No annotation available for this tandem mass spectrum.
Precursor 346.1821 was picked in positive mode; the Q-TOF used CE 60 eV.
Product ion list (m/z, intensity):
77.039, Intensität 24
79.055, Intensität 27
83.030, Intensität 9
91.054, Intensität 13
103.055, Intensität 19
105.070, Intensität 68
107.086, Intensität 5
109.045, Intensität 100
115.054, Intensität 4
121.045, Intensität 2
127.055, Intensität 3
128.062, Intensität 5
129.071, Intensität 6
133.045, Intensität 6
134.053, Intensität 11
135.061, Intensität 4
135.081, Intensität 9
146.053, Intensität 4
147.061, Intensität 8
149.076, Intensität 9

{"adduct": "[M+H]+", "fragments": "149.076 C10H10F+; 134.053 C9H7F+; 109.045 C7H6F+; 105.070 C8H9+; 103.055 C8H7+; 91.054 C7H7+; 79.055 C6H7+; 77.039 C6H5+", "diagnostic_ions": "109.045 = fluorobenzyl; 91.054 = benzyl/tropylium; 77.039 = phenyl", "formula": "C20H24FNO3", "rdbe": "9", "groups": "amide, alcohol, benzene ring, aryl fluoride", "smiles": "Cc1cc(C)cc(OCC(=O)NCC(CO)Cc2ccc(F)cc2)c1", "name": "2-(3,5-dimethylphenoxy)-N-{2-[(4-fluorophenyl)methyl]-3-hydroxypropyl}acetamide"}
